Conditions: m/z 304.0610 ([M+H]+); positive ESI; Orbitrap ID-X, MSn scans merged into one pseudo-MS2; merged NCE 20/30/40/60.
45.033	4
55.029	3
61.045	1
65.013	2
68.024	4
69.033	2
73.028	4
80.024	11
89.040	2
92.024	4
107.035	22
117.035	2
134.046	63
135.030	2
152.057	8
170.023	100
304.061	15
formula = C10H11ClFN5O3
fragments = 170.023 C5H5ClN5+, 134.046 C5H4N5+, 73.028 C3H5O2+, 45.033 C2H5O+
class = Purine nucleosides / Purine 2-deoxyribonucleosides
groups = alcohol; imidazole; pyrimidine; aryl chloride
smiles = Nc1nc(Cl)nc2c1ncn2C1OC(CO)C(O)C1F
name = Clofarabine
